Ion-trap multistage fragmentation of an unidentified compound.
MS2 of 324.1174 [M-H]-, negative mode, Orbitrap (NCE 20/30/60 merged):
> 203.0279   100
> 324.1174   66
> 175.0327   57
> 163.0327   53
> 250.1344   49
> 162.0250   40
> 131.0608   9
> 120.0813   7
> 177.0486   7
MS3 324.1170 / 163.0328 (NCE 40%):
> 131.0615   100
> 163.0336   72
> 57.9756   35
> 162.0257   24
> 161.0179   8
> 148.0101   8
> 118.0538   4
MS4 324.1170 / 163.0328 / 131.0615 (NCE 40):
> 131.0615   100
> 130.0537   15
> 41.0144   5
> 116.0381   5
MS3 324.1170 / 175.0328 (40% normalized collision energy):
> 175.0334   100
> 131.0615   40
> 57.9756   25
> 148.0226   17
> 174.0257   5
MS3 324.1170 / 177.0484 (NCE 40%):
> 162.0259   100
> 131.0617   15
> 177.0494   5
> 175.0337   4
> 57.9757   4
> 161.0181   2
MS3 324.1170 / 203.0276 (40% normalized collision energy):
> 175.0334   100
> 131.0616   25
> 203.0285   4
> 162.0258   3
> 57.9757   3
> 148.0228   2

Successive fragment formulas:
C18H18N3OS-, minus C10H11NO gives C8H7N2S-, minus S gives C8H7N2-
C18H18N3OS-, minus C9H11NO gives C9H7N2S-
C18H18N3OS-, minus C9H9NO gives C9H9N2S-
C18H18N3OS-, minus C8H11N gives C10H7N2OS-
Determine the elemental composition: C18H19N3OS. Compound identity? N-(3,4-dimethylphenyl)-2-[(5-methyl-1H-benzimidazol-2-yl)sulfanyl]acetamide. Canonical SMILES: Cc1ccc2nc(SCC(=O)Nc3ccc(C)c(C)c3)[nH]c2c1.
